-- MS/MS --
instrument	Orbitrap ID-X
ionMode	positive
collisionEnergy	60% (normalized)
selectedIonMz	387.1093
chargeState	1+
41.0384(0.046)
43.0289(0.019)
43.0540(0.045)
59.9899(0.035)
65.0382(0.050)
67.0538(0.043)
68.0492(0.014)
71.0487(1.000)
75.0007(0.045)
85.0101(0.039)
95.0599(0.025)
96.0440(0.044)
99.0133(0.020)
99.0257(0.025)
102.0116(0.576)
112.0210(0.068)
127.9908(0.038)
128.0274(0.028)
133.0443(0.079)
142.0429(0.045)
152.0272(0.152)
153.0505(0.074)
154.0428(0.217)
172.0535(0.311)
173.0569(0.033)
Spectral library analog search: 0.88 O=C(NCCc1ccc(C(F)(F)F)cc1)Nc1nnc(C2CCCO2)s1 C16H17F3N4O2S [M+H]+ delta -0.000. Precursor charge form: [M+H]+. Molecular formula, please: C16H17F3N4O2S. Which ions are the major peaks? 172.0535 C6H10N3OS+, 154.0428 C6H8N3S+, 152.0272 C6H6N3S+, 102.0116 C2H4N3S+, 71.0487 C4H7O+. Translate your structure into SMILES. CC(NC(=O)Nc1nnc(C2CCCO2)s1)c1cccc(C(F)(F)F)c1.
